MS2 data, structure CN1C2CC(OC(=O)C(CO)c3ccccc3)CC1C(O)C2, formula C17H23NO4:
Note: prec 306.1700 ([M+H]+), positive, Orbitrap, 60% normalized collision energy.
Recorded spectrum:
42.0337 7
43.0177 8
44.0493 10
56.0492 6
58.0648 28
73.0519 8
79.0539 31
81.0695 23
82.0648 21
83.0488 12
91.0538 53
94.0648 14
96.0803 7
97.0882 12
103.0539 36
109.0645 10
121.0644 8
122.0961 36
140.1066 100
158.1172 11
